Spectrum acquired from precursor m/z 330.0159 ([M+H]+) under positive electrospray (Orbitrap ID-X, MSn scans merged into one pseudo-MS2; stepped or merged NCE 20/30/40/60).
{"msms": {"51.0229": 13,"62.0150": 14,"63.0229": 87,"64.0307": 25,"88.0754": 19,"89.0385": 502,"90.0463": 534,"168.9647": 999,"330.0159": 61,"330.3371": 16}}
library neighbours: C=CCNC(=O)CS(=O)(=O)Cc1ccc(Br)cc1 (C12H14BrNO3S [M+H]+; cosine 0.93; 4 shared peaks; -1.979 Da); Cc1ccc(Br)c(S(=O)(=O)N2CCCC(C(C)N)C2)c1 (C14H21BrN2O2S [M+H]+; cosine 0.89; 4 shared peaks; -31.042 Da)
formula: C13H16BrNO2S
precursor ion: C13H17BrNO2S+
rdbe: 6
groups: amide; thioether; benzene ring; morpholine; aryl bromide
smiles: O=C(CSCc1ccc(Br)cc1)N1CCOCC1
